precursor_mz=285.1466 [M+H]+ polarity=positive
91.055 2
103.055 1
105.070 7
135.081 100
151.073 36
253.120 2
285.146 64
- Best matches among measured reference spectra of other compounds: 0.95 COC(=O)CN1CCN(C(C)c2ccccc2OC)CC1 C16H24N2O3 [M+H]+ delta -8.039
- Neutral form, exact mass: 284.1386
- Candidate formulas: C11H17FN6O2 (-1.3 ppm), C14H16N6O (+2.7 ppm), C13H21ClN4O (-3.7 ppm); 26 CHNOPSFCl formulas within 10 ppm
- Formula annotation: C14H16N6O
- Determine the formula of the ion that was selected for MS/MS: C14H17N6O+
- Assigned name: N6-{[4-(methoxymethyl)phenyl]methyl}-7H-purine-2,6-diamine
- What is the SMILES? COCc1ccc(CNc2nc(N)nc3nc[nH]c23)cc1
- Which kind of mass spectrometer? Bruker timsTOF Pro 2
- Energy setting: 20 eV
- CCS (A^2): 169.9
